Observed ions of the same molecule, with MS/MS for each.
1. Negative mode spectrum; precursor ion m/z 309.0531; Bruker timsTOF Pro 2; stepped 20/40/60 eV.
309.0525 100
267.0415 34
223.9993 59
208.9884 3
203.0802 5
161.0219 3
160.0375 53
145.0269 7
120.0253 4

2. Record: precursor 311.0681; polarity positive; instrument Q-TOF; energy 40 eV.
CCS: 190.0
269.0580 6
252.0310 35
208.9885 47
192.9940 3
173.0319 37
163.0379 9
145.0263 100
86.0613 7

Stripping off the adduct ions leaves 310.0604 from 309.0531 as [M-H]-; 310.0608 from 311.0681 as [M+H]+.
Determine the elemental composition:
C11H13F3N2O3S
For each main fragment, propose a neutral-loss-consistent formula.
from the [M-H]- precursor, 267.0415 C9H10F3N2O2S-; 145.0269 C7H4F3-
Any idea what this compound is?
N-{2-[3-(trifluoromethyl)benzenesulfonamido]ethyl}acetamide
What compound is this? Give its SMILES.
CC(=O)NCCNS(=O)(=O)c1cccc(C(F)(F)F)c1
